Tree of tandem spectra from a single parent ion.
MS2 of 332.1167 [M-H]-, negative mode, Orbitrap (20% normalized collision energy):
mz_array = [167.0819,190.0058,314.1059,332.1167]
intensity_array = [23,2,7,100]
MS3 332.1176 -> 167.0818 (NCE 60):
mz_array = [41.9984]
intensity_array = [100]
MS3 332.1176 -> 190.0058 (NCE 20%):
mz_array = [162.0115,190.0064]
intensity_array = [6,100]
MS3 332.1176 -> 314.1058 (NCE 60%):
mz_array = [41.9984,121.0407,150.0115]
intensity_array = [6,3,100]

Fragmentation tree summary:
C17H19ClN3O2- -(C9H8ClN)-> C8H11N2O2-
C17H19ClN3O2- -(C7H14N2O)-> C10H5ClNO-
C17H19ClN3O2- -(H2O)-> C17H17ClN3O-
Formula: C17H20ClN3O2. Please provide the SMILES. NC(=O)C1(NC(=O)Cn2ccc3ccc(Cl)cc32)CCCCC1.
